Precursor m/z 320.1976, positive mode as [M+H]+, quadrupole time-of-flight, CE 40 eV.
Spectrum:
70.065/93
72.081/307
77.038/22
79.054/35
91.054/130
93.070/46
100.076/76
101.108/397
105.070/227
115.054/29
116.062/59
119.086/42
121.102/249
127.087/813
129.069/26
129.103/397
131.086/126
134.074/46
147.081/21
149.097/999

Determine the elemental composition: C17H25N3O3
Determine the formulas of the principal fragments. 149.097 C10H13O+, 127.087 C6H11N2O+, 101.108 C5H13N2+
Resolved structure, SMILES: Cc1cc(CCNC(=O)N2CC(=O)N(C)C(C)C2)cc(C)c1O
Annotated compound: N-[2-(4-hydroxy-3,5-dimethylphenyl)ethyl]-3,4-dimethyl-5-oxopiperazine-1-carboxamide
